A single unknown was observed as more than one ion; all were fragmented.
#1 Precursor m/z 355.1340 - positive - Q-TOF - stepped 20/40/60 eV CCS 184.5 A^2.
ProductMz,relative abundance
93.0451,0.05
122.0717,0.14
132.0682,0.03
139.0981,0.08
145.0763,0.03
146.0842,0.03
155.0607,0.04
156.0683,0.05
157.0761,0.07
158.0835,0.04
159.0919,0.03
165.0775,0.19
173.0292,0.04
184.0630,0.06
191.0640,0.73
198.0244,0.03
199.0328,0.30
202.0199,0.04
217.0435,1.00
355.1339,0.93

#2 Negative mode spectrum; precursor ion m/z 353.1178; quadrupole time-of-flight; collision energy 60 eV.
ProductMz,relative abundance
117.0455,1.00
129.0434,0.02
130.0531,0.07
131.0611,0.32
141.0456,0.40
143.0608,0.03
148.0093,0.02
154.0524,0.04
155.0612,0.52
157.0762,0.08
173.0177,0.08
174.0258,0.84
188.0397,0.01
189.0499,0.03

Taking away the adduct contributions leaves 354.1267 from 355.1340 as [M+H]+; 354.1251 from 353.1178 as [M-H]-.
Formula: C17H18N6OS
Fragments: from the [M-H]- precursor, 189.0499 C10H9N2S-; 174.0258 C9H6N2S-; 173.0177 C9H5N2S-
Smiles: Cc1cc(-c2ncccc2NC(=O)NC2CCc3ncnn3C2)cs1
